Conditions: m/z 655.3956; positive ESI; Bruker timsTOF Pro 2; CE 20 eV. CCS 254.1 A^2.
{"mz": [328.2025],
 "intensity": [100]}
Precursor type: [2M+H]+. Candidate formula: C19H25N3O2. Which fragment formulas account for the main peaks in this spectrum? 328.2025 C19H26N3O2+.
